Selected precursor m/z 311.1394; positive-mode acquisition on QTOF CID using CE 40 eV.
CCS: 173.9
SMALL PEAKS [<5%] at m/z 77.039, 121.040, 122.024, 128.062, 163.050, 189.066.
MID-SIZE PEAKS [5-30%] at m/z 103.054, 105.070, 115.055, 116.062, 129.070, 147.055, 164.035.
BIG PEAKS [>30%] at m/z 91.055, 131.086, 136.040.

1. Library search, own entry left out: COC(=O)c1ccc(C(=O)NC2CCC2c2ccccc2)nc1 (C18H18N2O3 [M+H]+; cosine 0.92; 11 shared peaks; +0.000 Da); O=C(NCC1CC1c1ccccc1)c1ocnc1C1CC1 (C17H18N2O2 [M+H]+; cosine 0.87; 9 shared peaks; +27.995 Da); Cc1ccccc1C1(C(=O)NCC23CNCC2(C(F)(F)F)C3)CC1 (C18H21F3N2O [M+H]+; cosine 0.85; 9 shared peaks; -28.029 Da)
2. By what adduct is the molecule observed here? [M+H]+
3. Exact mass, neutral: 310.1317
4. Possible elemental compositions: C9H20FN6O3P (+0.9 ppm), C18H18N2O3 (+1.2 ppm), C13H19ClN6O (+4.0 ppm); 40 CHNOPSFCl formulas within 10 ppm
5. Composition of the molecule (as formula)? C18H18N2O3
6. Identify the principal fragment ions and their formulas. 136.040 C7H6NO2+; 131.086 C10H11+; 129.070 C10H9+; 116.062 C9H8+; 91.055 C7H7+
7. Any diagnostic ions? 91.055 = benzyl/tropylium
8. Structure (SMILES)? COC(=O)c1cccc(C(=O)NC2CCC2c2ccccc2)n1
9. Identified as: rac-methyl 6-{[(1R,2R)-2-phenylcyclobutyl]carbamoyl}pyridine-2-carboxylate
